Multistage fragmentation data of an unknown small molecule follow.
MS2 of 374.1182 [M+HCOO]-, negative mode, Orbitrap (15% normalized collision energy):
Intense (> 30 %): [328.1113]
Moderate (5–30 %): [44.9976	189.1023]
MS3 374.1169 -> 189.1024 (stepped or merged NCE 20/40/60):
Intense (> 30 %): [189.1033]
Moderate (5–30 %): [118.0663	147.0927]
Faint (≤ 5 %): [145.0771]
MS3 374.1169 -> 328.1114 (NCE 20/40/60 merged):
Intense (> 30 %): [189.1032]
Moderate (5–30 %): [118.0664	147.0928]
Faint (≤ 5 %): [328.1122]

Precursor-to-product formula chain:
C18H20N3O4S- -(C7H7NO3S)-> C11H13N2O-
C18H20N3O4S- -(CH2O2)-> C17H18N3O2S-
FORMULA	C17H19N3O2S
SMILES	c1ccsc1CNC(=O)Nc1ccc2c(c1)CN(C(C)=O)CC2
